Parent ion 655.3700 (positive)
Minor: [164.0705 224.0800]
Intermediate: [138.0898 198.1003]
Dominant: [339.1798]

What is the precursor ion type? [2M+Na]+. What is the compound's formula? C17H24N4O2. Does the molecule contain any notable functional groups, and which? alcohol; urea; benzene ring; pyrazole. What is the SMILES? C(CNC(=O)NCCc1nn(C)c2ccccc12)C1(O)CCC1. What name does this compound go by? 3-[2-(1-hydroxycyclobutyl)ethyl]-1-[2-(1-methyl-1H-indazol-3-yl)ethyl]urea. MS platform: Bruker timsTOF Pro 2. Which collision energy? 60 eV. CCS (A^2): 252.4.
